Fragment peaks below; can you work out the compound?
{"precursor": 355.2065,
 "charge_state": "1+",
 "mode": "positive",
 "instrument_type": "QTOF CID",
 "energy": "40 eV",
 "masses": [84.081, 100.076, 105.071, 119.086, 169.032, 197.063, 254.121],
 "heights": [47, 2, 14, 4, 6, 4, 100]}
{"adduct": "[M+H]+", "fragments": "254.121 C13H20NO2S+; 197.063 C10H13O2S+; 169.032 C8H9O2S+; 105.071 C8H9+; 84.081 C5H10N+", "formula": "C18H30N2O3S", "rdbe": "5", "groups": "amide, tertiary amine, benzene ring", "smiles": "CCN(CCS(=O)(=O)c1cc(C)ccc1C)CC(=O)NC(C)(C)C"}
